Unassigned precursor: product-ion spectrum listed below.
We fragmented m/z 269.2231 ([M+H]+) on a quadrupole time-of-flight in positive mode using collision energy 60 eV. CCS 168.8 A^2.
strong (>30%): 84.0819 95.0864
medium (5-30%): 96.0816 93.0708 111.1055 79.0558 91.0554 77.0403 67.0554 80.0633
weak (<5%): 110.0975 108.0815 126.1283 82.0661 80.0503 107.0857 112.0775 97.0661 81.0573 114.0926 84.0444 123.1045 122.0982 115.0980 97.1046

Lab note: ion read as [M+H]+, so M = 269.2231 - 1.0073 = 268.2158 Da.
Q: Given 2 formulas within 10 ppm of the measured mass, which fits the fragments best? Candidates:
C15H28N2O2 +2.8 ppm, 92%
C8H25FN8O +8.5 ppm, 11%
Best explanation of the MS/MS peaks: C15H28N2O2 (+2.8 ppm, RDBE 3).
Assign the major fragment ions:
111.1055 C7H13N+, loss of C8H16NO2
96.0816 C6H10N+, loss of C9H19NO2
95.0864 C7H11+, loss of C8H18N2O2
93.0708 C7H9+, loss of C8H20N2O2
91.0554 C7H7+, loss of C8H22N2O2
84.0819 C5H10N+, loss of C10H19NO2; tetrahydropyridinium (piperidine type)
79.0558 C6H7+, loss of C9H22N2O2
77.0403 C6H5+, loss of C9H24N2O2
67.0554 C5H7+, loss of C10H22N2O2
The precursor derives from N-(3-methoxy-2,2,3-trimethylcyclobutyl)-N-methylpiperidine-3-carboxamide (C15H28N2O2), SMILES COC1(C)CC(N(C)C(=O)C2CCCNC2)C1(C)C.
